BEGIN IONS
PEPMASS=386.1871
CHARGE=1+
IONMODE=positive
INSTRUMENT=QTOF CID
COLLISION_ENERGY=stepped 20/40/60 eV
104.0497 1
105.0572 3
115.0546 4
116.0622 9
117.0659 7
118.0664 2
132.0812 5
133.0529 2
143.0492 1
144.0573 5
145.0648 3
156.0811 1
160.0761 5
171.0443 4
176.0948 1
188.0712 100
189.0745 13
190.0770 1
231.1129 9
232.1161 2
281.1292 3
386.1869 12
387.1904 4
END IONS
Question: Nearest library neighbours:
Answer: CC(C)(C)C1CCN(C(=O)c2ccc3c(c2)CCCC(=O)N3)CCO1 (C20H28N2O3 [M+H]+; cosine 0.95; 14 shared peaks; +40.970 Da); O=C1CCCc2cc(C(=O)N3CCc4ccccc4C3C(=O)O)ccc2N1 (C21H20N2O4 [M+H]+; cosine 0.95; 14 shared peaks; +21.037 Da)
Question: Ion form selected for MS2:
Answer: [M+H]+
Question: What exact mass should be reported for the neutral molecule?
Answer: 385.1790
Question: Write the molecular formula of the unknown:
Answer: C24H23N3O2
Question: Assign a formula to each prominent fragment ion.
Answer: 231.1129 C13H15N2O2+, 188.0712 C11H10NO2+, 160.0761 C10H10NO+, 132.0812 C9H10N+, 116.0622 C9H8+
Question: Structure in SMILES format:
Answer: O=C1CCCc2cc(C(=O)N3CCn4cccc4C3c3ccccc3)ccc2N1
